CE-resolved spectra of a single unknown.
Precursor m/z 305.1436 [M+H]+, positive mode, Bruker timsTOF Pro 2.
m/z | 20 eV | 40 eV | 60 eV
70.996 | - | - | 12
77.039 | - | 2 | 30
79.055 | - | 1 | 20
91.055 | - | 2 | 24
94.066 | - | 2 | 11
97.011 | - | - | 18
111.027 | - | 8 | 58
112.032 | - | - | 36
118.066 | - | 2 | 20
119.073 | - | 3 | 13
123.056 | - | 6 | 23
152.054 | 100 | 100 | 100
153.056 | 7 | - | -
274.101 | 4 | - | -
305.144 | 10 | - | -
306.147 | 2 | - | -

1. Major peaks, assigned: 152.054 C8H10NS+; 123.056 C6H7N2O+
2. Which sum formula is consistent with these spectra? C15H20N4OS
3. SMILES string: Cc1cc(C(=O)N(C)Cc2nc3c(s2)CCCC3)n(C)n1
4. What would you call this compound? N,1,3-trimethyl-N-[(4,5,6,7-tetrahydro-1,3-benzothiazol-2-yl)methyl]-1H-pyrazole-5-carboxamide
